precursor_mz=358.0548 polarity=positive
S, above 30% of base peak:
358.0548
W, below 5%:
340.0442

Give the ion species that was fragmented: [M+H]+. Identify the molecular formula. C17H16BrN3O. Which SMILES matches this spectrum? CN(CCO)c1nc(-c2ccccc2)c2cc(Br)ccc2n1. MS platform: Orbitrap ID-X. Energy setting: NCE 20.
